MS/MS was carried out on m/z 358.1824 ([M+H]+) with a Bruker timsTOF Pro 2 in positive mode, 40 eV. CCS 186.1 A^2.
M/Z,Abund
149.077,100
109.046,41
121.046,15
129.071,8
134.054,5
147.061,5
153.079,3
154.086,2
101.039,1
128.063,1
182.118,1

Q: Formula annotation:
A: C21H24FNO3
Q: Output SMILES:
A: CCOc1ccc(OCC)c(NC(=O)C2(c3cccc(F)c3)CCC2)c1
